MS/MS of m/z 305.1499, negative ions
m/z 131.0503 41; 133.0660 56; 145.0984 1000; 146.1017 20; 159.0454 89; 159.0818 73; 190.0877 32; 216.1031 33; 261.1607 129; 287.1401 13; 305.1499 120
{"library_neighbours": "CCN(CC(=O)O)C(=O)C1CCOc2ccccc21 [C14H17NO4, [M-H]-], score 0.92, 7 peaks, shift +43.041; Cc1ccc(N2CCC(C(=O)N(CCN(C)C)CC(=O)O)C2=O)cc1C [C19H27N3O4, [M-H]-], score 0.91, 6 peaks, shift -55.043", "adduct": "[M-H]-", "formula": "C16H22N2O4", "fragments": "261.1607 C15H21N2O2-; 216.1031 C13H14NO2-; 190.0877 C11H12NO2-; 159.0454 C10H7O2-; 145.0984 C6H13N2O2-; 133.0660 C9H9O-; 131.0503 C9H7O-", "smiles": "CN(C)CCN(CC(=O)O)C(=O)C1CCOc2ccccc21", "instrument": "Bruker timsTOF Pro 2", "collision_energy": "stepped 20/40/60 eV", "ccs": "188.2"}
